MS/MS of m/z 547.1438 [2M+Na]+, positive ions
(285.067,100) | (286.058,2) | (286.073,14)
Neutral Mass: 262.0776
Formula: C13H14N2O2S
Instrument: Bruker timsTOF Pro 2
Collision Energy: 20 eV
Ccs: 221.3
